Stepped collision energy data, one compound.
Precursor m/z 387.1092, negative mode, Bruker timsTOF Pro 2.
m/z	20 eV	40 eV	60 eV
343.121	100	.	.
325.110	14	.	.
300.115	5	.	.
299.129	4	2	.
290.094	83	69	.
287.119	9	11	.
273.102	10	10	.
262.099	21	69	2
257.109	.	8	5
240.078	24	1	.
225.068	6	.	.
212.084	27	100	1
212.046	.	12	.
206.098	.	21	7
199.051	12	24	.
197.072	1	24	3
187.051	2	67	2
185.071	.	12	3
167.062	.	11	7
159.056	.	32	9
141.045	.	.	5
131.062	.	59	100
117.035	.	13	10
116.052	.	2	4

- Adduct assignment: [M-H]-
- What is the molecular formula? C21H16N4O4
- Proposed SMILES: Cc1cccc2c1N1C(=O)CCC1(C(=O)O)n1nc(-c3ccccc3)c(=O)nc1-2
